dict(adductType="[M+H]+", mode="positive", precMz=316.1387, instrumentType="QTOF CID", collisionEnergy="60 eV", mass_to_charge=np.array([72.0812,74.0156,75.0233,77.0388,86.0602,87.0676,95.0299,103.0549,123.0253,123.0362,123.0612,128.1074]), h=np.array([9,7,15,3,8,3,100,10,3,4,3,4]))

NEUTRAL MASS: 315.1304
PRECURSOR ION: C15H23FNO3S+
FRAGMENTS: 128.1074 C7H14NO+; 95.0299 C6H4F+; 86.0602 C4H8NO+; 77.0388 C6H5+; 75.0233 C6H3+; 74.0156 C6H2+; 72.0812 C4H10N+
DIAGNOSTIC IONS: 77.0388 = phenyl
FORMULA: C15H22FNO3S
RDBE: 5
GROUPS: amide; sulfone; benzene ring; aryl fluoride
SMILES: CCCN(CCC)C(=O)C(C)S(=O)(=O)c1ccc(F)cc1
NAME: 2-(4-fluorobenzenesulfonyl)-N,N-dipropylpropanamide
